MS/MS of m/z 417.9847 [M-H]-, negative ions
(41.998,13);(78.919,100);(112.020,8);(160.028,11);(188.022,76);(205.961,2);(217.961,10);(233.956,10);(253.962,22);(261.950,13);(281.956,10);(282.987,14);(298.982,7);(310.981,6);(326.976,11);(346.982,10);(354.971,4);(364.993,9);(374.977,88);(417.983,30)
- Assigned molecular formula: C17H11BrFN3O4
- Top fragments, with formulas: 374.977 C16H9BrFN2O3-, 282.987 C14H8BrN2-, 253.962 C10H6BrFNO-, 188.022 C9H4N2O3-, 78.919 Br-
- Which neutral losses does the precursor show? CHNO (isocyanic acid) to 374.977
- Class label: Benzenoids > Benzene and substituted derivatives > Halobenzenes
- Record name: Ranirestat
- Proposed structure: c1ccc2n1C1(CC(=O)NC1=O)C(=O)N(Cc1ccc(Br)cc1F)C2=O
- Instrument: Orbitrap ID-X
- CE: NCE 20/30/60 merged
